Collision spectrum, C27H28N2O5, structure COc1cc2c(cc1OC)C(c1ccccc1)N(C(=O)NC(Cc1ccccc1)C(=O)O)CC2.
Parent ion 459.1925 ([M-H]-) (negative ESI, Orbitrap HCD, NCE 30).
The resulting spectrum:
41.9980 11 [CNO-], 147.0446 53 [C9H7O2-], 190.0503 100 [C10H8NO3-]
